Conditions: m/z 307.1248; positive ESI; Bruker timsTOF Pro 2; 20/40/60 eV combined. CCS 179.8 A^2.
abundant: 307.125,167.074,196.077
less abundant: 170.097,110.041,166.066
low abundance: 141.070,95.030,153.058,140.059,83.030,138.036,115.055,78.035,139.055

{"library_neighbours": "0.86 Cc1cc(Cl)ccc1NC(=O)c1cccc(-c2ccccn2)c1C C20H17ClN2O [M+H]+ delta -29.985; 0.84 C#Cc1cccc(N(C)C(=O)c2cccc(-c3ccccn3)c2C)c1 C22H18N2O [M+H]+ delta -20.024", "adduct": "[M+H]+", "neutral_mass": "306.1168", "candidate_formulas": "C7H18F3N6O2P (-1.9 ppm), C19H15FN2O (+2.2 ppm), C22H14N2 (+6.0 ppm), C8H21ClF2N6S (-9.7 ppm), C9H19N6O4P (-9.9 ppm); 41 CHNOPSFCl formulas within 10 ppm", "formula": "C19H15FN2O", "rdbe": "13", "smiles": "Cc1c(C(=O)Nc2cccc(F)c2)cccc1-c1ccccn1"}
